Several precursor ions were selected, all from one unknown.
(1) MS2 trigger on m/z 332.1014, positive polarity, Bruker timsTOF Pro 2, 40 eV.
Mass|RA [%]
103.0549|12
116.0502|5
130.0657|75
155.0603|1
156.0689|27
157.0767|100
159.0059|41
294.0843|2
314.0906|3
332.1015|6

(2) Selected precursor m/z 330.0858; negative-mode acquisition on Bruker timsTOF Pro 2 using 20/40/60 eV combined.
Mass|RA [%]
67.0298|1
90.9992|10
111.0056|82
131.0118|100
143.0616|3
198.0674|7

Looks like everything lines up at 331.0941 from 332.1014 as [M+H]+; 331.0931 from 330.0858 as [M-H]- neutral.
1. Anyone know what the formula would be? C17H12F3N3O
2. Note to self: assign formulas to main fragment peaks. from the [M-H]- precursor, 198.0674 C11H8N3O-; 143.0616 C9H7N2-; 131.0118 C6H2F3-; 111.0056 C6HF2-; 90.9992 C6F-
3. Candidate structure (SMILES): O=C(NCc1ccccc1-n1ccnc1)c1c(F)cc(F)cc1F
4. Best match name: 2,4,6-trifluoro-N-{[2-(1H-imidazol-1-yl)phenyl]methyl}benzamide
